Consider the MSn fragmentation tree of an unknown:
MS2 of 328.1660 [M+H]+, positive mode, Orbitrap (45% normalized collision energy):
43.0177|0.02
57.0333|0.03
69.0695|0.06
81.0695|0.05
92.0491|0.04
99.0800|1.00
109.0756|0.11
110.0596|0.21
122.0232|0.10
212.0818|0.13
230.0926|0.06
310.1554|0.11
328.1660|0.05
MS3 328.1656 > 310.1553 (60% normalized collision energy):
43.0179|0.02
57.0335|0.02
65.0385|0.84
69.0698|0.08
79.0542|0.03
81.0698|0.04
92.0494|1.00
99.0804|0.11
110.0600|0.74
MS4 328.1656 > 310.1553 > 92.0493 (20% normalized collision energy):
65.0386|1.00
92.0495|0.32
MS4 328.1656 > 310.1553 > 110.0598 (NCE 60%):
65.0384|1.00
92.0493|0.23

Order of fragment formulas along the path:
C18H22N3O3+ -(H2O)-> C18H20N3O2+ -(C12H14N2O2)-> C6H6N+
C18H22N3O3+ -(H2O)-> C18H20N3O2+ -(C12H12N2O)-> C6H8NO+
Question: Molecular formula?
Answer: C18H21N3O3
Question: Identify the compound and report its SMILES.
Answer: Cc1cccc(NC(=O)c2ccc(OCC3CCOCC3)nc2)n1
